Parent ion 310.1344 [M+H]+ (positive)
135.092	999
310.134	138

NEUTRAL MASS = 309.1259
CANDIDATE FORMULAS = C13H19N5O2S (+3.8 ppm), C9H19N5O7 (-4.3 ppm), C12H18F3N3O3 (-9.4 ppm); 35 CHNOPSFCl formulas within 10 ppm
FORMULA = C13H19N5O2S
FRAGMENTS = 135.092 C8H11N2+
RDBE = 7
SMILES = CN(Cc1cn2c(n1)CCCC2)S(=O)(=O)c1cnn(C)c1
INSTRUMENT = Bruker timsTOF Pro 2
COLLISION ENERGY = 20 eV
CCS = 172.6
